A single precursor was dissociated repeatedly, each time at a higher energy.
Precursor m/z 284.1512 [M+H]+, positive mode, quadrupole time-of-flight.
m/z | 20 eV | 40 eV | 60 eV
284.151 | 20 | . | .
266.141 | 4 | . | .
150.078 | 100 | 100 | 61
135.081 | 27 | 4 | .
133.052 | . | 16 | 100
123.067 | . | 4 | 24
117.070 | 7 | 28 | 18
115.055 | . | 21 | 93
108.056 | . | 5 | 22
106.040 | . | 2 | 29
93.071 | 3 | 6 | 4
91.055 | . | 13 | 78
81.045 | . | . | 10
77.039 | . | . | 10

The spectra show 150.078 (C6H8N5+) as the strongest signal at low energy, with 133.052 (C6H5N4+) taking its place at high energy.
{"fragments": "150.078 C6H8N5+; 135.081 C9H11O+; 133.052 C6H5N4+; 117.070 C9H9+; 115.055 C9H7+; 91.055 C7H7+", "formula": "C15H17N5O", "smiles": "n1cnc(NC(CO)c2ccccc2C)c2ncn(C)c12", "name": "2-[(9-methyl-9H-purin-6-yl)amino]-2-(2-methylphenyl)ethan-1-ol"}
